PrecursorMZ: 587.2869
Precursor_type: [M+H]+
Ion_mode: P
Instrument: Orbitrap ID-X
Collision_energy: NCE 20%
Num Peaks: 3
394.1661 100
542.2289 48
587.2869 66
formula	C34H34N8O2
fragments	542.2289 C32H28N7O2+; 394.1661 C24H20N5O+
neutral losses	C2H7N (dimethylamine or ethylamine) to 542.2289
rdbe	22
groups	amide, tertiary amine, aniline nitrogen, benzene ring, pyridine, pyrimidine
smiles	C(CN(Cc1ccc(C(=O)Nc2ccc(C)c(Nc3nccc(-c4cccnc4)n3)c2)cc1)C(=O)c1cccnc1)N(C)C
name	PDGFRalpha kinase inhibitor 1
